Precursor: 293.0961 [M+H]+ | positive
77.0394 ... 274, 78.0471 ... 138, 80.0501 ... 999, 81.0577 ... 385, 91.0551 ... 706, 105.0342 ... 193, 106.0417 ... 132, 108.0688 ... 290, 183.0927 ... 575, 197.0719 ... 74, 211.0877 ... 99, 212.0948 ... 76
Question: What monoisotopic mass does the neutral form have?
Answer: 292.0882
Question: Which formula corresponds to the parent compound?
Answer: C14H16N2O3S
Question: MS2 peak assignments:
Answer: 108.0688 C6H8N2+; 91.0551 C7H7+; 80.0501 C5H6N+
Question: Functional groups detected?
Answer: methoxy; sulfonamide; benzene ring; pyridine
Question: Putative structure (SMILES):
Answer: COc1ccc(S(=O)(=O)Nc2cc(C)ccn2)cc1C
Question: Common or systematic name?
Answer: 4-methoxy-3-methyl-N-(4-methylpyridin-2-yl)benzene-1-sulfonamide
Question: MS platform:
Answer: Bruker timsTOF Pro 2
Question: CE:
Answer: 60 eV
Question: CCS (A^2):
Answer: 167.5
